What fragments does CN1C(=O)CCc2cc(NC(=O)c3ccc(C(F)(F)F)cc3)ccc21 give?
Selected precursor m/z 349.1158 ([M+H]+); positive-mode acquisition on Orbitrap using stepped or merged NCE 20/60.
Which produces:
large: 173.0204	349.1154. medium: 133.0754	175.0862	176.0940	307.1051. small: 136.0751.
